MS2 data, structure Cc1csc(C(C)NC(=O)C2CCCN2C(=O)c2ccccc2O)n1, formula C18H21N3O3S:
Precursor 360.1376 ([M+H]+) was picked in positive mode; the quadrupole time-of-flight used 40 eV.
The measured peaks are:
{"mzs": [70.0651, 93.0335, 121.0286, 126.0375, 128.0331, 143.0641, 190.0865, 240.1155],
 "intensities": [100, 3, 54, 64, 3, 19, 3, 8],
 "assignment": ["C4H8N+", "C6H5O+", "C7H5O2+", "C6H8NS+", "", "C6H11N2S+", "C11H12NO2+", "C11H18N3OS+"]}
